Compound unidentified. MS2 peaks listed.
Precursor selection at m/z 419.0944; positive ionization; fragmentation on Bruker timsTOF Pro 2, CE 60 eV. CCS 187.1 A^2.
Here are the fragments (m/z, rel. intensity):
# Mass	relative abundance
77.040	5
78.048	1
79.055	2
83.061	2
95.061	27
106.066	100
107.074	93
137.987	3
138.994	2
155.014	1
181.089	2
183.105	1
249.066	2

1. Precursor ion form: [M+H]+
2. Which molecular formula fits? C19H19ClN4O3S
3. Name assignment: 2-chloro-5-[methyl(phenyl)sulfamoyl]-N-[(3-methyl-1H-pyrazol-4-yl)methyl]benzamide
4. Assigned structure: c1ccccc1N(C)S(=O)(=O)c1ccc(Cl)c(C(=O)NCc2c[nH]nc2C)c1
